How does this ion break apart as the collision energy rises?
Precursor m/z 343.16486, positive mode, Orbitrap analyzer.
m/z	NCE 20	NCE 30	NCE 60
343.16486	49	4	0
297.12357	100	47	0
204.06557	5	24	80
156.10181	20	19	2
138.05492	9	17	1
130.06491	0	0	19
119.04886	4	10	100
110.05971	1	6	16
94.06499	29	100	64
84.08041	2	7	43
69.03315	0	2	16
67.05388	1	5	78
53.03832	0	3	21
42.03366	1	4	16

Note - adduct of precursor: [M+H]+. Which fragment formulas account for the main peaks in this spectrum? 297.12357 C17H17N2O3+, 156.10181 C8H14NO2+, 138.05492 C7H8NO2+, 130.06491 C9H8N+, 110.05971 C6H8NO+, 94.06499 C6H8N+, 84.08041 C5H10N+, 69.03315 C4H5O+. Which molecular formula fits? C19H22N2O4. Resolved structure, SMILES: o1nc(C(=O)N2CCCC(C(=O)OCC)C2)cc1-c1ccc(C)cc1.
